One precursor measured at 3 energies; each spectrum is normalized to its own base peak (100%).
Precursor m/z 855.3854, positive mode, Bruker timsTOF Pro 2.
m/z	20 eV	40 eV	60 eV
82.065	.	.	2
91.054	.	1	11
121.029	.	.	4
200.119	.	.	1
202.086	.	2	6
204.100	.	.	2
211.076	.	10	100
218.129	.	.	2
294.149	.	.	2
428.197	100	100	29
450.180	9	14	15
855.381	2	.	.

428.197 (C26H26N3O3+) dominates at low energy and 211.076 (C14H11O2+) at high energy.
ADDUCT: [2M+H]+
FRAGMENTS: 428.197 C26H26N3O3+; 211.076 C14H11O2+; 91.054 C7H7+
FORMULA: C26H25N3O3
SMILES: O=C(c1cccc(OCc2ccccc2)c1)N1CCC(n2c(=O)[nH]c3ccccc32)CC1
